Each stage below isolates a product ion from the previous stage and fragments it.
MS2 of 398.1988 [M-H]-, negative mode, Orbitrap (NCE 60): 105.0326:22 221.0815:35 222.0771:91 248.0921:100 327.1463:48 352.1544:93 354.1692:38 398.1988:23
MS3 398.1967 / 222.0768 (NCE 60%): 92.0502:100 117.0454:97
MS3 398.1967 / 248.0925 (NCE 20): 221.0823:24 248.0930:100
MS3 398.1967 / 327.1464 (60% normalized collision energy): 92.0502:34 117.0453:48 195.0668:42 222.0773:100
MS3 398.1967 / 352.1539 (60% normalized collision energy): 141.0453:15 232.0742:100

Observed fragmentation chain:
C24H24N5O-, minus C12H16O gives C12H8N5-
C24H24N5O-, minus C10H14O gives C14H10N5-
C24H24N5O-, minus C4H7O gives C20H17N5-
FORMULA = C24H25N5O
NAME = N-(3,5-DIMETHYLPHENYL)-2-[4-(MORPHOLIN-4-YL)PHENYL]IMIDAZO[1,2-A]PYRAZIN-3-AMINE
SMILES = Cc1cc(C)cc(Nc2c(-c3ccc(N4CCOCC4)cc3)nc3cnccn23)c1
